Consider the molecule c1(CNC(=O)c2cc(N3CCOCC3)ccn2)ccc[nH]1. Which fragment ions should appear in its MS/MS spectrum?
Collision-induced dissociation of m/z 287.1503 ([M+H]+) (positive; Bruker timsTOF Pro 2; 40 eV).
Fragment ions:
30-100%: 163.087 [C9H11N2O+] | 5-30%: 80.049 [C5H6N+],208.108 [C10H14N3O2+] | 0-5%: 119.060 [C7H7N2+]
